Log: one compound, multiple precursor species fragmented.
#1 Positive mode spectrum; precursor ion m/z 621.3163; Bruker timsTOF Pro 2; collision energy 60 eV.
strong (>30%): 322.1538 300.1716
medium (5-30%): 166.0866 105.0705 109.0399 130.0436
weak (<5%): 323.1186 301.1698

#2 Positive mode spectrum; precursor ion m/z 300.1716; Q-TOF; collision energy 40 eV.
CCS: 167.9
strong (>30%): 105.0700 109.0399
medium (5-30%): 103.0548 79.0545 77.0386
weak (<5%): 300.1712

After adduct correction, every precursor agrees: 299.1635 from 621.3163 as [2M+Na]+; 299.1643 from 300.1716 as [M+H]+.
Formula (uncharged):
C17H21N3O2
Fragment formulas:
from the [2M+Na]+ precursor, 322.1538 C17H21N3NaO2+, 109.0399 C5H5N2O+, 105.0705 C8H9+
Which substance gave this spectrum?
1-methyl-N-(oxolan-3-yl)-N-(2-phenylethyl)-1H-pyrazole-4-carboxamide
Annotation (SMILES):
Cn1cc(C(=O)N(CCc2ccccc2)C2CCOC2)cn1
